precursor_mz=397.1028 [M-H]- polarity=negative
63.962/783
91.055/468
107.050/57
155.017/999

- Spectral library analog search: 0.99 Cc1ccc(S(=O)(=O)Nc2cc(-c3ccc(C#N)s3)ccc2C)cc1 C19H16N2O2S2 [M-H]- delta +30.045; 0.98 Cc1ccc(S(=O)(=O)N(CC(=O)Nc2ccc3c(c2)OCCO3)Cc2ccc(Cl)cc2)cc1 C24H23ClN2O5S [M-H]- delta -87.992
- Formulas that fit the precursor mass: C21H19FN2O3S (+0.1 ppm), C10H24F2N4O6S2 (-1.1 ppm), C11H20FN6O7P (-3.6 ppm), C22H20FO4P (+4.4 ppm); 94 CHNOPSFCl formulas within 5 ppm
- Empirical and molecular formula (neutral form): C21H19FN2O3S
- What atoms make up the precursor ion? C21H18FN2O3S-
- Which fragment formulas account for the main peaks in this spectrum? 155.017 C7H7O2S-; 91.055 C7H7-; 63.962 O2S-
- Tentative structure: Cc1ccc(S(=O)(=O)NN=Cc2ccc(OCc3ccccc3F)cc2)cc1
- Instrument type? Orbitrap ID-X, MSn scans merged into one pseudo-MS2
- CE: stepped or merged NCE 15/20/40/60
